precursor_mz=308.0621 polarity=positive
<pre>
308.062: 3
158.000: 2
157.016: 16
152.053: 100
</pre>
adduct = [M+H]+
neutral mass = 307.0546
candidate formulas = C7H13F4N5S2 (-0.1 ppm), C14H14ClN3OS (+0.7 ppm), C8H18FNO6S2 (-3.7 ppm), C11H12ClF2N3O3 (+4.2 ppm), C12H19ClNO2PS (-4.7 ppm); 31 CHNOPSFCl formulas within 5 ppm
formula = C14H14ClN3OS
fragments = 157.016 C6H6ClN2O+, 152.053 C8H10NS+
smiles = O=C(NC1(c2nccs2)CCCC1)c1ncccc1Cl
instrument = Orbitrap ID-X
collision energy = 20% (normalized)
